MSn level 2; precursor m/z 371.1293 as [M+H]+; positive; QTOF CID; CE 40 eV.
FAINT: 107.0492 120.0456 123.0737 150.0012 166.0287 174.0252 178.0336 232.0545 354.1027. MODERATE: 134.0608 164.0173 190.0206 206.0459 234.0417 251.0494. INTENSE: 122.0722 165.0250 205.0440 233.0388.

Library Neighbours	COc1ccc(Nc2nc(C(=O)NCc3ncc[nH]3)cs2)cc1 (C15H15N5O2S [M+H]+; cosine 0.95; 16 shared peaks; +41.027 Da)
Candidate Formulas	C21H19FO5 (+1.0 ppm), C17H18N6O2S (+2.2 ppm), C8H22Cl2F2N8O2 (+2.5 ppm), C19H19ClN4O2 (+6.4 ppm), C8H19ClF4N8O2 (-9.6 ppm); 120 CHNOPSFCl formulas within 10 ppm
Formula	C17H18N6O2S
Precursor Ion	C17H19N6O2S+
Smiles	c1(Nc2nc(C(=O)NC3CCCn4ncnc43)cs2)ccc(OC)cc1
Name	2-[(4-methoxyphenyl)amino]-N-{5H,6H,7H,8H-[1,2,4]triazolo[1,5-a]pyridin-8-yl}-1,3-thiazole-4-carboxamide
